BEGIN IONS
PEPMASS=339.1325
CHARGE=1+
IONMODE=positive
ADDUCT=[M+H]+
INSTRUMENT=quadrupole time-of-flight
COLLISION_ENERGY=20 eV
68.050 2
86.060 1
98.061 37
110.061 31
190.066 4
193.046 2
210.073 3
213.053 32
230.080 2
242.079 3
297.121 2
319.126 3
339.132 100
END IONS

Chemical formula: C17H17F3N2O2
Which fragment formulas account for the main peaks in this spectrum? 242.079 C12H11F3NO+; 213.053 C11H8F3O+; 190.066 C11H9FNO+; 110.061 C6H8NO+; 98.061 C5H8NO+
Connectivity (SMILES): Cc1noc(C)c1CNC(=O)C1CC1c1ccccc1C(F)(F)F
Name: N-[(3,5-dimethyl-1,2-oxazol-4-yl)methyl]-2-[2-(trifluoromethyl)phenyl]cyclopropane-1-carboxamide
